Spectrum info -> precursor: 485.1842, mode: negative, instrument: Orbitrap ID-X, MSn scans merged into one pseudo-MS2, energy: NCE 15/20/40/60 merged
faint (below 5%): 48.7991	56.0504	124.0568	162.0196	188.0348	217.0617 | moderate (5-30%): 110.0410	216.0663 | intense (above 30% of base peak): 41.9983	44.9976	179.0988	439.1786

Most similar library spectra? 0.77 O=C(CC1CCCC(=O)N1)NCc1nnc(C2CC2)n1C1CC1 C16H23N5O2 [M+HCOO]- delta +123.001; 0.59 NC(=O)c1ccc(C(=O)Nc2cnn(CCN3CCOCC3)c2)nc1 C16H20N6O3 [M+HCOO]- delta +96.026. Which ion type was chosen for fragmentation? [M+HCOO]-. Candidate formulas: C23H25FN4O4 (0.0 ppm), C20H38Cl2N2S2 (+1.5 ppm), C11H28F4N10S2 (-3.6 ppm); 88 CHNOPSFCl formulas within 5 ppm. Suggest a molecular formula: C23H25FN4O4. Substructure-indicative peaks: 41.9983 = cyanate. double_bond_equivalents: 13. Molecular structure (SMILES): O=C(NC1CC(=O)N(c2ccc3c(c2)OCCO3)C1)N1CCN(c2ccc(F)cc2)CC1.
